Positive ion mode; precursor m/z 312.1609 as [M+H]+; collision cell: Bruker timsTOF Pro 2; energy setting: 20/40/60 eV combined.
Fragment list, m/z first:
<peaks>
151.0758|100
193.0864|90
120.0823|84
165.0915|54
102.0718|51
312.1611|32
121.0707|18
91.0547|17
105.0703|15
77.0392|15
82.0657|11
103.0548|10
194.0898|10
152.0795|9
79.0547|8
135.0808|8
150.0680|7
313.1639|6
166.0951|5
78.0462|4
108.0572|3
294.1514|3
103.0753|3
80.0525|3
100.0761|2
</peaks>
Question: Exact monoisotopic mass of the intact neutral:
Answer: 311.1533
Question: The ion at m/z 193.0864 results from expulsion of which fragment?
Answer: C5H10FNO
Question: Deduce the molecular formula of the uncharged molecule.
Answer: C16H22FNO4
Question: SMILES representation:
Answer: COc1cc(CCC(=O)N2CC(F)CC2CO)cc(OC)c1
